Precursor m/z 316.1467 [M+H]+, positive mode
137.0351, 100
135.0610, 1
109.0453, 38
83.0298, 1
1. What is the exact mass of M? 315.1383
2. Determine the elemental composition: C17H18FN3O2
3. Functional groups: amide; benzene ring; pyrazole; aryl fluoride
4. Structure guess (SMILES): O=C(NCC1(c2cccc(F)c2)CCC1)c1cc2n(n1)CCO2
5. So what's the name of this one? N-{[1-(3-fluorophenyl)cyclobutyl]methyl}-2H,3H-pyrazolo[3,2-b][1,3]oxazole-6-carboxamide
6. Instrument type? Bruker timsTOF Pro 2
7. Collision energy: 40 eV
